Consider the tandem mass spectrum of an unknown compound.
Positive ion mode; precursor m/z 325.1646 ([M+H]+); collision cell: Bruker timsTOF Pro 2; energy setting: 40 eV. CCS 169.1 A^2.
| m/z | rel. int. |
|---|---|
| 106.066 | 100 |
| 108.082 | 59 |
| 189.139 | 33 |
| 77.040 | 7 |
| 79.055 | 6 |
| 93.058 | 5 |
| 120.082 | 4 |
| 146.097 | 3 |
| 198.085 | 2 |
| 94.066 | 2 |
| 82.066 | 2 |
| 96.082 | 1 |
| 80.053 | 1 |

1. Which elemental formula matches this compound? C16H19F3N4
2. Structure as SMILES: Cc1cncc(CN2CCCC(n3ccc(C(F)(F)F)n3)C2)c1
